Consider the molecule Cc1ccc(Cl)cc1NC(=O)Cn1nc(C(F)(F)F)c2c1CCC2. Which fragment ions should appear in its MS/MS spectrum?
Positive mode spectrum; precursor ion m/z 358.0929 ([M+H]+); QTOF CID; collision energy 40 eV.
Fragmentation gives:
strong (>30%): 189.0640 [C8H8F3N2+]
medium (5-30%): 141.0397 142.0471 148.0375 154.0423 [C8H9ClN+] 161.0330 [C6H4F3N2+] 169.0577 [C8H7F2N2+]
weak (<5%): 119.0632
CCS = 179.6
